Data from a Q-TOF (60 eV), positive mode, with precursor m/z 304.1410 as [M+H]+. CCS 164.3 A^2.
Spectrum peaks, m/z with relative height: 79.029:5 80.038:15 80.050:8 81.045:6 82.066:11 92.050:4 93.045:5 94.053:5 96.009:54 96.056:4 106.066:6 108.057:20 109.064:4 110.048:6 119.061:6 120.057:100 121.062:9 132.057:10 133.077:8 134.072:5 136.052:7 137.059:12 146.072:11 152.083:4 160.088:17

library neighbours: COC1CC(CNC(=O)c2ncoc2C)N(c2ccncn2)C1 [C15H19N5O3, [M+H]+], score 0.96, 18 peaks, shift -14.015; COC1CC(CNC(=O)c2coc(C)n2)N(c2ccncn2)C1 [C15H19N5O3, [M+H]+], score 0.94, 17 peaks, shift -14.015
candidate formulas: C14H17N5O3 (+1.9 ppm), C12H22N3O4P (-3.5 ppm), C9H23F2N5S2 (-8.5 ppm); 29 CHNOPSFCl formulas within 10 ppm
formula: C14H17N5O3
fragments: 160.088 C9H10N3+, 120.057 C6H6N3+, 108.057 C5H6N3+, 96.009 C4H2NO2+, 80.038 C4H4N2+
groups: amide, methoxy, pyrrolidine, pyrimidine
smiles: COC1CC(CNC(=O)c2cocn2)N(c2ccncn2)C1
